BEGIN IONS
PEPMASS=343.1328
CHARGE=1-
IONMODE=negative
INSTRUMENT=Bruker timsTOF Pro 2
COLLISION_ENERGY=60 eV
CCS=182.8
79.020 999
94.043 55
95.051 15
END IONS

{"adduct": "[M-H]-", "formula": "C15H24N2O5S", "fragments": "94.043 C6H6O-; 79.020 C5H3O-", "rdbe": "5", "smiles": "Cc1oc(C)c(S(=O)(=O)N(C)CC2CCN(C)CC2)c1C(=O)O"}
